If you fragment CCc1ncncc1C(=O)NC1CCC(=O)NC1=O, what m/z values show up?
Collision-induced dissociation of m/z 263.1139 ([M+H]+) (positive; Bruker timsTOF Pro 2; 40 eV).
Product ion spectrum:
30-100%: 80.050, 108.045, 135.056 [C7H7N2O+]
5-30%: 107.061 [C6H7N2+]
0-5%: 65.038, 90.033 [C6H4N+], 109.040 [C5H5N2O+]
